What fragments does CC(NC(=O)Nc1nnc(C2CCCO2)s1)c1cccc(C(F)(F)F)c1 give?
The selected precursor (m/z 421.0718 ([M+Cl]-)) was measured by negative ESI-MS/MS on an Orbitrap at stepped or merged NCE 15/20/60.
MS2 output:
385.0947 100 "C16H16F3N4O2S-"
57.9752 61
170.0387 47
72.9861 29
